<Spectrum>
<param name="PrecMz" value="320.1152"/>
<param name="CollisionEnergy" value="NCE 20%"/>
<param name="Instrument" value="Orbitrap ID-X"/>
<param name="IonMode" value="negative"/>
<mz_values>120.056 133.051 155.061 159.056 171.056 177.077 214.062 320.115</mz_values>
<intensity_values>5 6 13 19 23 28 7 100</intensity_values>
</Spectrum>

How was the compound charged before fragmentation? [M-H]-. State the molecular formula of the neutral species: C17H15N5O2. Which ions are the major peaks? 177.077 C8H9N4O-, 171.056 C10H7N2O-, 159.056 C9H7N2O-, 155.061 C10H7N2-, 133.051 C6H5N4-. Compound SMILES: Cn1cccc1-c1noc(CNC(=O)c2ccc3[nH]ccc3c2)n1.
